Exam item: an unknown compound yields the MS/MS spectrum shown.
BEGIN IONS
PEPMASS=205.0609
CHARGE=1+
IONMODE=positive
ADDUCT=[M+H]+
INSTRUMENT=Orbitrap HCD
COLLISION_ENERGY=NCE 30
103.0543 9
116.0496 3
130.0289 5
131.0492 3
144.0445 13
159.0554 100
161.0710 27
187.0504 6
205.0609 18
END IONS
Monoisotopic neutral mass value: 204.0535. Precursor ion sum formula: C10H9N2O3+. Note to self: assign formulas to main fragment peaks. 161.0710 C9H9N2O+, 159.0554 C9H7N2O+, 144.0445 C9H6NO+. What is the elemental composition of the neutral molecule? C10H8N2O3. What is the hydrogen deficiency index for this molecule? 8. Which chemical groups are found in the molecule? carboxylic acid; benzene ring. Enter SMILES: O=C(O)Cc1n[nH]c(=O)c2ccccc12.
